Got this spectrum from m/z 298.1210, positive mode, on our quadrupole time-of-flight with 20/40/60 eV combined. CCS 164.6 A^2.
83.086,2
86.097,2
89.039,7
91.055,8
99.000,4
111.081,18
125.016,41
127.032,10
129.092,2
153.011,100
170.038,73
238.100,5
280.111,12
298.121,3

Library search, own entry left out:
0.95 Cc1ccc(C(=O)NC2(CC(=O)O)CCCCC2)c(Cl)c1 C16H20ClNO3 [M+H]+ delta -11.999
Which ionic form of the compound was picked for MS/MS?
[M+H]+
Which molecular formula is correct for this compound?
C15H20ClNO3
Compound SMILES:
C(C)(C)C(C)(CC(=O)O)NC(=O)c1cccc(C)c1Cl
